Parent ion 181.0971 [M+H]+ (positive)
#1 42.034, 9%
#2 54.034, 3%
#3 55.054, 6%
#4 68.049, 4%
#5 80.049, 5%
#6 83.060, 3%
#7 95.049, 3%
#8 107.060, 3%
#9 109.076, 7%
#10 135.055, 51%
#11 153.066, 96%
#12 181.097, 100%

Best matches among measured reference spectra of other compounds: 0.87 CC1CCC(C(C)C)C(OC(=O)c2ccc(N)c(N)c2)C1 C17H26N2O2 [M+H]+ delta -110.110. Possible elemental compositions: C9H12N2O2 (-0.3 ppm), C4H13ClN6 (+4.5 ppm). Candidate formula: C9H12N2O2. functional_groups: carboxylic acid, pyrazole. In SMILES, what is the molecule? Cn1cc(C(=O)O)c(C2CCC2)n1. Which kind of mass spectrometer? Orbitrap ID-X. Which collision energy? NCE 20/30/60 merged.
